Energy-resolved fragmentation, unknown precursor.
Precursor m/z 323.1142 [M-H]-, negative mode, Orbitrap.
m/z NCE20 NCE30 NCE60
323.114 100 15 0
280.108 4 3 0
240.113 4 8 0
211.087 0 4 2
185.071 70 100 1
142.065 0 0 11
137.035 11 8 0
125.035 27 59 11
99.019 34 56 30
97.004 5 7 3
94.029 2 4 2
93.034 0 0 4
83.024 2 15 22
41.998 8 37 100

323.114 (C17H15N4O3-) dominates at low energy and 41.998 (CNO-) at high energy.
What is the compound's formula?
C17H16N4O3
SMILES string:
O=C(c1ccc(-n2cccc2)cc1)N1CC(N2C(=O)CNC2=O)C1
